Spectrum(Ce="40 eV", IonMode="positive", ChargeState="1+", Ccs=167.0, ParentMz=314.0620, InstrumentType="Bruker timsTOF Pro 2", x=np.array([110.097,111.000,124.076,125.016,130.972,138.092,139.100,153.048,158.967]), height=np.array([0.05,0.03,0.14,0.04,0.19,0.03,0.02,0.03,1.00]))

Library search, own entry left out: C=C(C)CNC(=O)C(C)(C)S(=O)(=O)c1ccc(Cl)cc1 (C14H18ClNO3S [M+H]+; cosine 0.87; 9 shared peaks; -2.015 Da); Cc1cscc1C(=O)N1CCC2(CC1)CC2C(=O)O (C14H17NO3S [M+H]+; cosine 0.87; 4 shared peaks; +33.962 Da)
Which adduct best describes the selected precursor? [M+H]+
Theoretical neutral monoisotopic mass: 313.0539
Which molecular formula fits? C14H16ClNO3S
What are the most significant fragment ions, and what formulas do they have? 158.967 C6H4ClOS+; 130.972 C5H4ClS+; 125.016 C7H6Cl+; 124.076 C7H10NO+; 111.000 C6H4Cl+; 110.097 C7H12N+
Output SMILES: C#CC(C)NC(=O)C(C)(C)S(=O)(=O)c1ccc(Cl)cc1
